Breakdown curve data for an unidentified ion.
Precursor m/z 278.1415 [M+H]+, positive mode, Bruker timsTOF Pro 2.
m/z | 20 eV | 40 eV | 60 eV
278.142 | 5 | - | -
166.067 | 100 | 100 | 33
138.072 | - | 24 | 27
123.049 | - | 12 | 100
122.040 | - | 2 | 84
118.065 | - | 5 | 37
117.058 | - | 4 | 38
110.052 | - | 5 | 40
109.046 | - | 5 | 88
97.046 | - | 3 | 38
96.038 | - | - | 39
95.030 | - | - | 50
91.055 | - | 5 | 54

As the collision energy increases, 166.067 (C9H9FNO+) gives way to 123.049 (C7H6FN+) as the dominant ion.
1. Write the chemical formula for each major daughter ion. 166.067 C9H9FNO+; 138.072 C8H9FN+; 123.049 C7H6FN+; 122.040 C7H5FN+; 118.065 C8H8N+; 109.046 C7H6F+; 97.046 C6H6F+; 96.038 C6H5F+
2. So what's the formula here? C13H16FN5O
3. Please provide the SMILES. CN(C)c1ccc(C(=O)NCc2nncn2C)cc1F
